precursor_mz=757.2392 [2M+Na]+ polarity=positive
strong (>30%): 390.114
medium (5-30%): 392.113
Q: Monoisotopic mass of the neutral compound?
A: 367.1242
Q: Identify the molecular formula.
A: C21H21NO3S
Q: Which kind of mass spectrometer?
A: Bruker timsTOF Pro 2
Q: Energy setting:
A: stepped 20/40/60 eV
Q: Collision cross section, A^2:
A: 259.3
